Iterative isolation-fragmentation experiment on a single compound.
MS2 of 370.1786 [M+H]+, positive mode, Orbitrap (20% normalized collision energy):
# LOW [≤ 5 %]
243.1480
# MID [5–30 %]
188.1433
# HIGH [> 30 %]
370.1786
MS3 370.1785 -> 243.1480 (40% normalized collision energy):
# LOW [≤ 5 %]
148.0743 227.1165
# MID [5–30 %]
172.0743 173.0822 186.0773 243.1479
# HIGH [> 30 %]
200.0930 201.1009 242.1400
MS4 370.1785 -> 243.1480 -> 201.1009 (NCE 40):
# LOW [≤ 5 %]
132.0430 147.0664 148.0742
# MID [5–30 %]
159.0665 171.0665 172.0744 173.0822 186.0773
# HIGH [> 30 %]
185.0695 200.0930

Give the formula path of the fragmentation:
C20H25ClN5+ -(C7H8Cl)-> C13H17N5+ -(C3H6)-> C10H11N5+
Deduce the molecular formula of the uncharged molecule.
C20H24ClN5
What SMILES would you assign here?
c1cccc(CN2CCC(C)C(N(C)c3nc(Cl)nc4[nH]ccc34)C2)c1
What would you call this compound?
N-((3S,4S)-1-benzyl-4-methylpiperidin-3-yl)-2-chloro-N-methyl-7H-pyrrolo[2,3-d]pyrimidin-4-amine
